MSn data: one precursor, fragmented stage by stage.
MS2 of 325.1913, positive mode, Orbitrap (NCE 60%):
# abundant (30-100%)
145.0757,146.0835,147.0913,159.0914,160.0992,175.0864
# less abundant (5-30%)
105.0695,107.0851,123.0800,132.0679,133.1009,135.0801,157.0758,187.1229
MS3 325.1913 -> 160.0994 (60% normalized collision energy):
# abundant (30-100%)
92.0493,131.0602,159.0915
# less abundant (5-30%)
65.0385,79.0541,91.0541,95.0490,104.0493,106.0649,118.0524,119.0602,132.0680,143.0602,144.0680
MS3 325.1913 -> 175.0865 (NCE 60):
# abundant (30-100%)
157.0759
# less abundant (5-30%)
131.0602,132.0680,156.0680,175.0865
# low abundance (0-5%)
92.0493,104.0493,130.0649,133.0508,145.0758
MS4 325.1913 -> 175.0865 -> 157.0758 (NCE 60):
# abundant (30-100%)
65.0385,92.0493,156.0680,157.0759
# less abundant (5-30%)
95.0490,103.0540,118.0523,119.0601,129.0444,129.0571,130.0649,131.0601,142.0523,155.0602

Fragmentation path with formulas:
C20H25N2O2+ -(C10H13O2)-> C10H12N2+
C20H25N2O2+ -(C10H14O)-> C10H11N2O+ -(H2O)-> C10H9N2+
Adduct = [M+H]+
Formula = C20H24N2O2
Smiles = CCc1nc2ccccc2n1CC(O)COc1ccc(C)c(C)c1
